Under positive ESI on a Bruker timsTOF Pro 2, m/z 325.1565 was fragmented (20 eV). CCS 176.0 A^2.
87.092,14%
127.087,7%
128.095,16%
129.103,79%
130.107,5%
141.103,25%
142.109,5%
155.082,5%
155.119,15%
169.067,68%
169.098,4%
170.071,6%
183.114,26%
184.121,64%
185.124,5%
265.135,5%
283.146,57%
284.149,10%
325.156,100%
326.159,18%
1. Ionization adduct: [M+H]+
2. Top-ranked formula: C16H21FN2O4
3. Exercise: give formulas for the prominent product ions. 283.146 C14H20FN2O3+; 184.121 C9H16N2O2+; 169.067 C9H10FO2+; 155.119 C8H15N2O+; 141.103 C7H13N2O+; 129.103 C6H13N2O+; 128.095 C6H12N2O+; 87.092 C4H11N2+
4. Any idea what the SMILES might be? COc1ccc(OC(C)C(=O)N2CCN(C(C)=O)CC2)cc1F
